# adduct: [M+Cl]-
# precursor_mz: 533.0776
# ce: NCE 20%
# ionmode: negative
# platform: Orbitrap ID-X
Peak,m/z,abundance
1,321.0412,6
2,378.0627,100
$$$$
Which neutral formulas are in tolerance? C23H17F3N6O2S (-0.8 ppm), C21H11F5N10 (-1.3 ppm), C15H29F2N2O8PS2 (+2.2 ppm); 263 CHNOPSFCl formulas within 5 ppm. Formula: C23H17F3N6O2S. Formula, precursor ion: C23H17ClF3N6O2S-. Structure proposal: O=C(CSc1nnc(-c2ccncc2)n1-c1cccc(C(F)(F)F)c1)NC(=O)Nc1ccccc1.
